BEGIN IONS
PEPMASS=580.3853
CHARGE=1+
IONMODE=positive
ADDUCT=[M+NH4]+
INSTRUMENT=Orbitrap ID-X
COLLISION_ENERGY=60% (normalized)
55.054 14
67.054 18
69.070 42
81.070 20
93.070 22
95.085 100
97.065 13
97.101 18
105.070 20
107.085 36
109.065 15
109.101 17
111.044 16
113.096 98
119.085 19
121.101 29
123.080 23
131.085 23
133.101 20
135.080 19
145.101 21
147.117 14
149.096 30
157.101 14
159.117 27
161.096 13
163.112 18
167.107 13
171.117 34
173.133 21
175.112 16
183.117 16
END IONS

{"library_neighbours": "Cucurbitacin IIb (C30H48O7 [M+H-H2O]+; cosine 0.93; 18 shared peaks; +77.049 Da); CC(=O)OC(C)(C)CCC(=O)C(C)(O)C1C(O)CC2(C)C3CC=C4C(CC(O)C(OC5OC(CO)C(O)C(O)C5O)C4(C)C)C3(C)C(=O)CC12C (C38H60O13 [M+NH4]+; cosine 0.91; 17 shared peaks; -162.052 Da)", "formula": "C32H50O8", "fragments": "171.117 C13H15+; 113.096 C7H13O+; 107.085 C8H11+; 95.085 C7H11+; 69.070 C5H9+", "np_class": "Terpenoids / Triterpenoids / Cucurbitane triterpenoids", "smiles": "CC(=O)OC(C)(C)CCC(=O)C(C)(O)C1C(O)CC2(C)C3CC=C4C(CC(O)C(O)C4(C)C)C3(C)C(=O)CC12C", "name": "Cucurbitacin IIa"}
